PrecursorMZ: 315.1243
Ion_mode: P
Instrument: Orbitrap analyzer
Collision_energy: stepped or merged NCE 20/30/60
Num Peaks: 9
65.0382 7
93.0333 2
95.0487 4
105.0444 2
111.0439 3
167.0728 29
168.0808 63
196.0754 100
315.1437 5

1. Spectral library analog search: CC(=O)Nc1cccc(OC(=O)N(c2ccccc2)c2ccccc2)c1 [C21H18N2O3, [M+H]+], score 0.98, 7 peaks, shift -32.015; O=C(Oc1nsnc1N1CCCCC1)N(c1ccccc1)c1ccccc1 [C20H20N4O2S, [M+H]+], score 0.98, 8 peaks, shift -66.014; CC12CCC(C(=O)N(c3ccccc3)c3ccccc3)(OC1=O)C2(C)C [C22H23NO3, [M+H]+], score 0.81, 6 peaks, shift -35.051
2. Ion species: [M+H]+
3. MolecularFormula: C19H14N4O
4. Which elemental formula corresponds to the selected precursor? C19H15N4O+
5. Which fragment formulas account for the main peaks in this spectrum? 196.0754 C13H10NO+; 168.0808 C12H10N+; 167.0728 C12H9N+
6. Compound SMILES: O=C(N(c1ccccc1)c1ccccc1)n1nnc2ccccc21
